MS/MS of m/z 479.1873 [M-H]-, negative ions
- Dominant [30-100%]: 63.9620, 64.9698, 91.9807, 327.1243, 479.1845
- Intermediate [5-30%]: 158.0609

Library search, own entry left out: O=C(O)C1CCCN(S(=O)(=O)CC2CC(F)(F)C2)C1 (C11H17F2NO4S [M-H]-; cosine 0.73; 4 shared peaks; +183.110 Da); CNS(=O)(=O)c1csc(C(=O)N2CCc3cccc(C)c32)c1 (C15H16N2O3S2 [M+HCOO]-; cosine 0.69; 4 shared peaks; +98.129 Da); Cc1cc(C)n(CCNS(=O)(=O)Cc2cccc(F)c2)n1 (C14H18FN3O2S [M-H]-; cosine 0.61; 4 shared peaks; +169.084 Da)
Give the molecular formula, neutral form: C24H28N6O3S
Annotated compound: Sulfatinib
Report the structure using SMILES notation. Cc1cc2cc(Oc3ccnc(Nc4cccc(CS(=O)(=O)NCCN(C)C)c4)n3)ccc2[nH]1
Instrument: Orbitrap ID-X
Which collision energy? stepped or merged NCE 20/30/60
